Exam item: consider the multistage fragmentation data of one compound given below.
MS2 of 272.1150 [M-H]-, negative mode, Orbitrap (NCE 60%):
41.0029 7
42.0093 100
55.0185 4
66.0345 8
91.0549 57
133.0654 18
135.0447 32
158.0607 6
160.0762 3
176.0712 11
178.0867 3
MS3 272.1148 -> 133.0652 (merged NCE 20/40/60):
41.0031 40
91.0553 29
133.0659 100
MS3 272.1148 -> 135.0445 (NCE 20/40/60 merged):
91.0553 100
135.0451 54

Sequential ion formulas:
C13H14N5O2- -(C4H5N5O)-> C9H9O-
Which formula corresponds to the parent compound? C13H15N5O2
Give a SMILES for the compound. Cc1ccc(C(=O)N2CCOC(c3nn[nH]n3)C2)cc1
